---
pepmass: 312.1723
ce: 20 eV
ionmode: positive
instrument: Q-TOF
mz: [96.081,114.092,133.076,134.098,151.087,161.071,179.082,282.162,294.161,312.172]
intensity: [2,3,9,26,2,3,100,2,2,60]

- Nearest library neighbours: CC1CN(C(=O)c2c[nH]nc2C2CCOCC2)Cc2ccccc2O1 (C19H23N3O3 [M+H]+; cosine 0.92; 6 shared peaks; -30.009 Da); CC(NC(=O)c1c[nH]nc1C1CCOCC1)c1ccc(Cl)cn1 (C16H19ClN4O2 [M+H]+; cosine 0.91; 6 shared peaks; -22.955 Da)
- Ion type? [M+H]+
- Which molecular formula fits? C15H22FN3O3
- Candidate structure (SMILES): O=C(c1c[nH]nc1C1CCOCC1)N1CCCC(F)(CO)C1
